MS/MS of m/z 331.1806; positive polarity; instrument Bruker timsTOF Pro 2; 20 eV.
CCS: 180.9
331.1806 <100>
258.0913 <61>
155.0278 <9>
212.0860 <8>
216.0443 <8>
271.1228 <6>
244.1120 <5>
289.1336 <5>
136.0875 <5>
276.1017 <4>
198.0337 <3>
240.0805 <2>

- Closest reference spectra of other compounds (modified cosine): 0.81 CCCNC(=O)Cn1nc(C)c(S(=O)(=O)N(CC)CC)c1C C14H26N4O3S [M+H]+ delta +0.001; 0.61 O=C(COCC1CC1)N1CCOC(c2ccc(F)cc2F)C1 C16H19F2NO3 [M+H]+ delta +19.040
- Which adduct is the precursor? [M+H]+
- Formula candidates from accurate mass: C22H22N2O (+0.3 ppm), C14H26N4O3S (+2.3 ppm), C15H19FN8 (+5.0 ppm), C17H28FO3P (-8.1 ppm), C11H28Cl2N6O (+9.6 ppm); 36 CHNOPSFCl formulas within 10 ppm
- State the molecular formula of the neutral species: C14H26N4O3S
- Assign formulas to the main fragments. 271.1228 C11H19N4O2S+, 258.0913 C10H16N3O3S+, 216.0443 C7H10N3O3S+, 212.0860 C9H14N3OS+, 155.0278 C6H7N2OS+
- Which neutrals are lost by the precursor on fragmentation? C4H11N (diethylamine) to 258.0913
- Note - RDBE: 4
- What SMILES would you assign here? CCN(CC)S(=O)(=O)c1c(C)nn(CC(=O)NC(C)C)c1C
